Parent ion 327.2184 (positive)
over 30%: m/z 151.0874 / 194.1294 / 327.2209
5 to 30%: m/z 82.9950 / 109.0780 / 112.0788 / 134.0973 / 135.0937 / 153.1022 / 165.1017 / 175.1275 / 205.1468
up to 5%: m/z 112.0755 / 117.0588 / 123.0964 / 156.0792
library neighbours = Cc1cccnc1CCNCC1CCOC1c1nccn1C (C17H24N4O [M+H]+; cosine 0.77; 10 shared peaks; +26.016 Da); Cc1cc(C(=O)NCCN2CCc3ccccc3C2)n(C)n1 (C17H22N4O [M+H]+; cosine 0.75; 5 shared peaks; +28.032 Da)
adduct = [M+H]+
neutral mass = 326.2107
candidate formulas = C19H26N4O (+1.4 ppm), C14H32FN2O3P (-7.2 ppm), C16H30N4OS (-8.9 ppm); 21 CHNOPSFCl formulas within 10 ppm
formula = C19H26N4O
fragments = 194.1294 C10H16N3O+, 165.1017 C9H13N2O+, 153.1022 C8H13N2O+, 151.0874 C8H11N2O+, 135.0937 C8H11N2+, 134.0973 C9H12N+, 117.0588 C8H7N+, 109.0780 C6H9N2+
smiles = Cn1ccnc1C1OCCC1CNCC1(c2ccccn2)CCC1
instrument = Bruker timsTOF Pro 2
collision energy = 20/40/60 eV combined
ccs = 177.9
